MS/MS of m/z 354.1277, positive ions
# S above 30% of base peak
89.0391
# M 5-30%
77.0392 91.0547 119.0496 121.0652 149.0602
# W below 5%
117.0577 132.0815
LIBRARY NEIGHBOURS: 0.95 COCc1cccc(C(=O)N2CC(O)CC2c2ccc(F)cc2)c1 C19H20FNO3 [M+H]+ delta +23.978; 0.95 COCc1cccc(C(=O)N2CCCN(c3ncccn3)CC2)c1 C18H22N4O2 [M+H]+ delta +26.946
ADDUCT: [M+H]+
FORMULA: C19H19N3O2S
FRAGMENTS: 121.0652 C8H9O+, 91.0547 C7H7+, 89.0391 C7H5+
DIAGNOSTIC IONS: 91.0547 = benzyl/tropylium; 77.0392 = phenyl
SMILES: COCc1cccc(C(=O)Nc2nnc(-c3ccc(C)cc3C)s2)c1
INSTRUMENT: Bruker timsTOF Pro 2
COLLISION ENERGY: 60 eV
CCS: 190.9
